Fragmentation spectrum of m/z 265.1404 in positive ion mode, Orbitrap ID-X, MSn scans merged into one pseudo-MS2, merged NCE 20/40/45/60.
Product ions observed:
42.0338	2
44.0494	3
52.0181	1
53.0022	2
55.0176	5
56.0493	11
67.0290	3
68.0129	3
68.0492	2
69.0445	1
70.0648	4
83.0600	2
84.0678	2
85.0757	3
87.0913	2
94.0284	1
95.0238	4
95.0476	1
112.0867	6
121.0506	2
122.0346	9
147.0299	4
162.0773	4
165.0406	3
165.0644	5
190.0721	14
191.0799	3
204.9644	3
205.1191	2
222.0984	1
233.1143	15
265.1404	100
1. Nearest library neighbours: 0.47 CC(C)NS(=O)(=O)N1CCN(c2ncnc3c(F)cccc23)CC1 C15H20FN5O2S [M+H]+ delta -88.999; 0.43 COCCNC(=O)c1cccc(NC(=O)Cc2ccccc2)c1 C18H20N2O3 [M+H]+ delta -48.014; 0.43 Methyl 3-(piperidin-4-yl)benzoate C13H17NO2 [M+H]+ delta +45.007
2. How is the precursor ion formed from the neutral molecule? [M+H]+
3. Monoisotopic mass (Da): 264.1335
4. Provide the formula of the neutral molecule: C11H16N6O2
5. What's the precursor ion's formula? C11H17N6O2+
6. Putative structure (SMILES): COCc1cc(=O)n2[nH]c(N3CCNCC3)nc2n1
